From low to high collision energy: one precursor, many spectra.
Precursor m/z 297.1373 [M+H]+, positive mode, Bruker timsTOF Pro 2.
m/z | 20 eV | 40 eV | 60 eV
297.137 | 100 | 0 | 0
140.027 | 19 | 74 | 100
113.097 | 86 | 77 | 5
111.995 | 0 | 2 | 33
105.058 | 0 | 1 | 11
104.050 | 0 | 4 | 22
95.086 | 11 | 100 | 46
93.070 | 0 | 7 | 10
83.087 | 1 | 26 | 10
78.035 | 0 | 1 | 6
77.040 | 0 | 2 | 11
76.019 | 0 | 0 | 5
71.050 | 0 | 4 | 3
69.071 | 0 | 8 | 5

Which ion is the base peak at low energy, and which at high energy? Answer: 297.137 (C15H22ClN2O2+) and 140.027 (C7H7ClN+), respectively.
- Neutral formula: C15H21ClN2O2
- What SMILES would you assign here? N(C(=O)C1(CC)CCOCC1)C(C)c1ccc(Cl)cn1
- Substance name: N-[(1S)-1-(5-chloropyridin-2-yl)ethyl]-4-ethyloxane-4-carboxamide
